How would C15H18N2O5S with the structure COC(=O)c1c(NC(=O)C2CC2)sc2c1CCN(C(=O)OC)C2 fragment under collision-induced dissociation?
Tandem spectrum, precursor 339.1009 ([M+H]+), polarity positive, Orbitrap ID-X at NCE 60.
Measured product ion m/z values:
69.033 100
239.049 76
152.016 35
164.016 30
170.027 22
184.043 14
182.027 12
150.091 11
136.021 10
207.022 9
124.021 8
41.038 7
211.054 7
177.048 5
163.032 5
